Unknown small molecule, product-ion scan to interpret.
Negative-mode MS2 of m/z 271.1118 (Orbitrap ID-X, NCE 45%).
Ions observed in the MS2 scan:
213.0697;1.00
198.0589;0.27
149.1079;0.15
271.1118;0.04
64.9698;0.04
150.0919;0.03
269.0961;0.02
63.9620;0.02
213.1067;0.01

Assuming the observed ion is [M-H]-, M is 271.1118 + 1.0073 = 272.1191 Da.
How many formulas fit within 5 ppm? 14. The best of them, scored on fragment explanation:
C12H20N2O3S -1.4 ppm, 100%
C7H21ClN6OS +1.7 ppm, 83%
C13H13FN6 +1.9 ppm, 92%
C10H14F2N6O -2.3 ppm, 96%
m/z 64.9698 unexplained by C10H14F2N6O; explained by C12H20N2O3S as HO2S-.
Highest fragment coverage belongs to C12H20N2O3S, which deviates by -1.4 ppm and has RDBE 4.
Consistent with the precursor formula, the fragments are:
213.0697 C9H13N2O2S-, loss of C3H6O
198.0589 C9H12NO2S-, loss of C3H7NO
64.9698 HO2S-, loss of C12H18N2O
Substructures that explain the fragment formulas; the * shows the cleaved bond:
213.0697 *NS(=O)(=O)c1ccc(C(C)(C)C)nc1
198.0589 *S(=O)(=O)c1ccc(C(C)(C)C)nc1
Our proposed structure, CC(O)CNS(=O)(=O)c1ccc(C(C)(C)C)nc1, matches the formula C12H20N2O3S.
